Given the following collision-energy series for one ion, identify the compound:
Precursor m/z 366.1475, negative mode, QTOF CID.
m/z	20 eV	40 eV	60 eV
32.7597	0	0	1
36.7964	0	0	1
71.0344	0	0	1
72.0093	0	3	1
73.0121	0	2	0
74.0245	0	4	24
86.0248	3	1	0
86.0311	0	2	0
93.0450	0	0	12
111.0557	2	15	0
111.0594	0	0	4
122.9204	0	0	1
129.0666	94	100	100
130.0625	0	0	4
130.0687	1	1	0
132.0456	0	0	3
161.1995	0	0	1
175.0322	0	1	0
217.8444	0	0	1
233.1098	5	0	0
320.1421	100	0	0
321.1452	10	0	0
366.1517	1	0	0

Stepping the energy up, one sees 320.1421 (C16H19FN3O3-) lose its lead to 129.0666 (C5H9N2O2-).
1. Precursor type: [M+HCOO]-
2. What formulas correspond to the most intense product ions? 320.1421 C16H19FN3O3-, 129.0666 C5H9N2O2-, 111.0557 C5H7N2O-, 93.0450 C5H5N2-, 74.0245 C2H4NO2-
3. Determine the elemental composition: C16H20FN3O3
4. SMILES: NC(=O)C1CN(C(=O)NC2CC(c3cccc(F)c3)C2)CCO1
